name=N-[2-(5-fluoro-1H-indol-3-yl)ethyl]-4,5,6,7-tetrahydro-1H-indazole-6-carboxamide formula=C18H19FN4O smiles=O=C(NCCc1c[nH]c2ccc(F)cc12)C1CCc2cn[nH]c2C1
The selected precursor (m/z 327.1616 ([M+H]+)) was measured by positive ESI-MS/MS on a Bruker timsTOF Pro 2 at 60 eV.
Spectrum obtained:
Intense [>30%] | 94.066 [C6H8N+]; 115.055 [C9H7+]; 121.076 [C7H9N2+]; 161.064 [C10H8FN+]; 162.072 [C10H9FN+]
Moderate [5-30%] | 77.039 [C6H5+]; 81.045 [C4H5N2+]; 109.046 [C7H6F+]; 133.045 [C9H6F+]; 135.048 [C8H6FN+]; 135.061; 142.066
CCS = 171.7
